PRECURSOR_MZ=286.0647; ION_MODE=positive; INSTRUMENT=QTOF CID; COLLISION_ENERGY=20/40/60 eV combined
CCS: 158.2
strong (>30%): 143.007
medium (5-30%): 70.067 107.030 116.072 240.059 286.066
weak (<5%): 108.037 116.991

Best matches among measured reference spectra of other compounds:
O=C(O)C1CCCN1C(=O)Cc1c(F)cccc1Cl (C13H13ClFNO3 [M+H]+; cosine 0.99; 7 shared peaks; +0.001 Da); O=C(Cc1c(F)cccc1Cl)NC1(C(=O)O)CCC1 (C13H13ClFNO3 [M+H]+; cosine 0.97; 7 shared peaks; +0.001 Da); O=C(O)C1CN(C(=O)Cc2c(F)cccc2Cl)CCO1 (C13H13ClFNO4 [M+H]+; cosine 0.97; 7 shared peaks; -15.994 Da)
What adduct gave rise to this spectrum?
[M+H]+
Candidate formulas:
C13H13ClFNO3 (+2.2 ppm), C9H14F3N3S2 (-2.5 ppm), C10H11N3O7 (-8.0 ppm); 42 CHNOPSFCl formulas within 10 ppm
Give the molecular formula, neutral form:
C13H13ClFNO3
What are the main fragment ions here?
240.059 C12H12ClFNO+; 143.007 C7H5ClF+; 116.072 C5H10NO2+; 107.030 C7H4F+; 70.067 C4H8N+
Common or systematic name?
(2R)-1-[2-(2-chloro-4-fluorophenyl)acetyl]pyrrolidine-2-carboxylic acid
Structure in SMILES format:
c1(Cl)cc(F)ccc1CC(=O)N1CCCC1C(=O)O
